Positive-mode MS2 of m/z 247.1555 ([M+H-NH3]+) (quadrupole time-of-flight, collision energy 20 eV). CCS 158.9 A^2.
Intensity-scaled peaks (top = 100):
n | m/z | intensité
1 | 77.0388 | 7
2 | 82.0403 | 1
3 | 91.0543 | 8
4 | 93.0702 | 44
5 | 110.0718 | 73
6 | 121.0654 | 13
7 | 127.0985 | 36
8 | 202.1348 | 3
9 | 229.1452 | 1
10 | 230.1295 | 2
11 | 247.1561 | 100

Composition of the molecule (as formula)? C13H21N5O. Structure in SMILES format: CCn1ncc(CNC(=O)C2CC3CC(N)C3C2)n1.
